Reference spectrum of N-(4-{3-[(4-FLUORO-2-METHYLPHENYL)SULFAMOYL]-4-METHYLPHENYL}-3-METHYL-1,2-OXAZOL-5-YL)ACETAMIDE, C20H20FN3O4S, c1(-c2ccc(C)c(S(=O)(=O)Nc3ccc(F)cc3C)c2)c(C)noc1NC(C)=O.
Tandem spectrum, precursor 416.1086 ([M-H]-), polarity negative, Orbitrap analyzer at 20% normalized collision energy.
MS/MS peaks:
over 30%: 374.098 [C18H17FN3O3S-], 416.109 [C20H19FN3O4S-]
5 to 30%: 331.093 [C17H16FN2O2S-], 347.087 [C17H16FN2O3S-], 375.083
up to 5%: 187.064, 228.091 [C13H12N2O2-], 251.026
